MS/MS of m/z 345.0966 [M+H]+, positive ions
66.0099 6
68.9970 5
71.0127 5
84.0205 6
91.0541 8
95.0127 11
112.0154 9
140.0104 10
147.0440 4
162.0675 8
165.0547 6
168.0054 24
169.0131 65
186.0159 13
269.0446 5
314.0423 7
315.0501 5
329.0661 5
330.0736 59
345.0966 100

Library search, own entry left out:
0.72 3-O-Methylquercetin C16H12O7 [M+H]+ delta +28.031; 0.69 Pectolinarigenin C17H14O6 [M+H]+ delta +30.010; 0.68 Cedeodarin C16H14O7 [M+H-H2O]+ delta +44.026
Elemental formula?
C18H16O7
Peak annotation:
330.0736 C17H14O7+, 314.0423 C16H10O7+, 91.0541 C7H7+
How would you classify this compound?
Phenylpropanoids and polyketides > Flavonoids > O-methylated flavonoids
Identify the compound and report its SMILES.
COc1ccc(-c2cc(=O)c3c(O)c(OC)c(O)cc3o2)cc1OC
Compound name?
Eupatilin
Instrument:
Orbitrap ID-X, MSn scans merged into one pseudo-MS2
Energy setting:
stepped or merged NCE 20/40/45/60
